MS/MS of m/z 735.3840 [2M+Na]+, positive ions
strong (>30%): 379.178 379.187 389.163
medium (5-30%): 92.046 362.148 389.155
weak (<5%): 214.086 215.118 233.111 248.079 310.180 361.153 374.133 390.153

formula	C18H24N6O2
rdbe	10
smiles	CCCc1nc(-c2noc(C3CCc4nnn(CC(C)C)c4C3)n2)co1
instrument	Bruker timsTOF Pro 2
collision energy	60 eV
ccs	257.7
